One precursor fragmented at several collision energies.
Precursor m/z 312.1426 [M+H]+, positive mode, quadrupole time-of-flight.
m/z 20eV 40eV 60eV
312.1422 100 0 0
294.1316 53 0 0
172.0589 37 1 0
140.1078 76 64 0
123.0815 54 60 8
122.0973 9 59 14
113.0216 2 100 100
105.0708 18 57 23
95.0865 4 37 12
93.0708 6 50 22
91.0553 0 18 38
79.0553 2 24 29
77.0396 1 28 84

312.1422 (C13H21F3NO4+) is most intense at low collision energy but is overtaken by 113.0216 (C3H4F3O+) at high collision energy.
1. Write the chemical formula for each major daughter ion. 294.1316 C13H19F3NO3+; 172.0589 C5H9F3NO2+; 140.1078 C8H14NO+; 113.0216 C3H4F3O+; 95.0865 C7H11+; 91.0553 C4H8FO+; 77.0396 C3H6FO+
2. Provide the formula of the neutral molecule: C13H20F3NO4
3. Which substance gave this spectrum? N-[(1R,3R)-3-hydroxy-7-oxaspiro[3.5]nonan-1-yl]-3-(2,2,2-trifluoroethoxy)propanamide
4. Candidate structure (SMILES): O=C(CCOCC(F)(F)F)NC1CC(O)C12CCOCC2
